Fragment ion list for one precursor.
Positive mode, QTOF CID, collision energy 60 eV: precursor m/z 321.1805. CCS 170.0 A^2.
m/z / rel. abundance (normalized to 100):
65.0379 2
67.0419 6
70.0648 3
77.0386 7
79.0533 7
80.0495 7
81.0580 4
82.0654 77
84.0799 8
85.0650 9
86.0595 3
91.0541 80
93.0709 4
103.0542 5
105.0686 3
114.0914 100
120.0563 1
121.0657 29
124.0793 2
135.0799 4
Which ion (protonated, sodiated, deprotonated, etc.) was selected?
[M+H]+
Neutral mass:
320.1736
Parent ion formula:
C17H25N2O4+
Can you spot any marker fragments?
91.0541 = benzyl/tropylium, 77.0386 = phenyl
What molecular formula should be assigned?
C17H24N2O4
Equivalents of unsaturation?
7
Detected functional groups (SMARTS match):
amide; methoxy; benzene ring; pyrrolidine
Please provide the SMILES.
COCC1(C(N)=O)CCCN1C(=O)CCc1ccccc1OC
